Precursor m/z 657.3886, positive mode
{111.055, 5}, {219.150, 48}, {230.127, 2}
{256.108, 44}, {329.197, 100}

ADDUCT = [2M+H]+
NEUTRAL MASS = 328.1899
FORMULA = C18H24N4O2
RDBE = 9
NAME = N-(butan-2-yl)-4-{[(5-cyclopropyl-1,3,4-oxadiazol-2-yl)methyl]amino}-3-methylbenzamide
SMILES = O=C(NC(C)CC)c1ccc(NCc2nnc(C3CC3)o2)c(C)c1
INSTRUMENT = Bruker timsTOF Pro 2
COLLISION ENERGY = 40 eV
CCS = 255.1
